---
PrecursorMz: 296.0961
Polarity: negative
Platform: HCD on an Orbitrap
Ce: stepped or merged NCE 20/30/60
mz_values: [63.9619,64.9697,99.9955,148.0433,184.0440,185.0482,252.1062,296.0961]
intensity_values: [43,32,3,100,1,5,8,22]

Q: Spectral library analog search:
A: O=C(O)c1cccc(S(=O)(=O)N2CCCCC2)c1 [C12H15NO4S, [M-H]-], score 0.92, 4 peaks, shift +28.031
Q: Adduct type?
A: [M-H]-
Q: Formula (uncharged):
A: C14H19NO4S
Q: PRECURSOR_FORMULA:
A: C14H18NO4S-
Q: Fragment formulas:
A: 252.1062 C13H18NO2S-; 148.0433 C5H10NO2S-; 64.9697 HO2S-; 63.9619 O2S-
Q: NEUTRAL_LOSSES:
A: CO2 (carbon dioxide) to 252.1062
Q: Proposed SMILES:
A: C=CCC(C)NS(=O)(=O)c1cc(C(=O)O)cc(C)c1C
